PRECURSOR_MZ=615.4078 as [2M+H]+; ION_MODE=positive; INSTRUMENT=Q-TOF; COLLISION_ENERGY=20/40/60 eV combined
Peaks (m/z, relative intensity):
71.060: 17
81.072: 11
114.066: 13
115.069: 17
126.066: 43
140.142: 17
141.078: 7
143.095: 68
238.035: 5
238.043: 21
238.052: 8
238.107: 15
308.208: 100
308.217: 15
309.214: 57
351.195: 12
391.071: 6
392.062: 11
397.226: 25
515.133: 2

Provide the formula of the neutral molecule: C15H25N5O2
In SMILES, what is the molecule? C1CCC(C2CC2NC(=O)NCc2nc(N(C)C)no2)CC1
